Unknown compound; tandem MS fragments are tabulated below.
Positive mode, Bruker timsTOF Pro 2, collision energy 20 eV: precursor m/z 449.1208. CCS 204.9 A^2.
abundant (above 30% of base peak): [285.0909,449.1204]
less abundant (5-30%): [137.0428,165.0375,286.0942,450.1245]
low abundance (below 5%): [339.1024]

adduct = [M+H]+
formula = C21H24N2O5S2
smiles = O=C(CCSc1ccccc1)N1CCN(S(=O)(=O)c2ccc3c(c2)OCCO3)CC1
